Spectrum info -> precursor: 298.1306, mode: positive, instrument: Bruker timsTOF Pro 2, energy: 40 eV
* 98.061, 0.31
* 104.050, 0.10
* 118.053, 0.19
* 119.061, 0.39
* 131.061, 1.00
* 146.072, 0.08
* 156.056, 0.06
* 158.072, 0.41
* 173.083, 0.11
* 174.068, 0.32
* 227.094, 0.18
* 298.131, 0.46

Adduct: [M+H]+
Formula: C15H15N5O2
Precursor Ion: C15H16N5O2+
Smiles: CN1CC(c2nc(Cn3cnc4ccccc43)no2)CC1=O
